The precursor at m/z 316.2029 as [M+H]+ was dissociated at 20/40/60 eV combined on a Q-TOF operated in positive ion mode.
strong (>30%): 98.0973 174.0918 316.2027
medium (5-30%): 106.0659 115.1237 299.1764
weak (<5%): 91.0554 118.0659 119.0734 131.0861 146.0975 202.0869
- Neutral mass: 315.1947
- Give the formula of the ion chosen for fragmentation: C18H26N3O2+
- Which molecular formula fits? C18H25N3O2
- Please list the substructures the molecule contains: amide, lactam, primary amine, benzene ring, piperidine
- Structure, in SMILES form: CC1CC(N)CCN1C(=O)Cc1ccc(N2CCCC2=O)cc1
- Which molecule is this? 1-{4-[2-(4-amino-2-methylpiperidin-1-yl)-2-oxoethyl]phenyl}pyrrolidin-2-one
